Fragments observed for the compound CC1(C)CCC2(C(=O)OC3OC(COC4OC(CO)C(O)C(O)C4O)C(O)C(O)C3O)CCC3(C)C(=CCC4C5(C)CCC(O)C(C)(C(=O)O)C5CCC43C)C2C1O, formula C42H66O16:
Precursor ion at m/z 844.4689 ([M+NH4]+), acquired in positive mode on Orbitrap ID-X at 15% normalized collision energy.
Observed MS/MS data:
# above 30% of base peak
485.326 [C30H45O5+] 503.337 [C30H47O6+]
# 5-30%
439.322 [C29H43O3+] 467.316 [C30H43O4+]
# below 5%
145.050 [C6H9O4+] 163.060 [C6H11O5+] 325.114 [C12H21O10+] 457.333 [C29H45O4+]
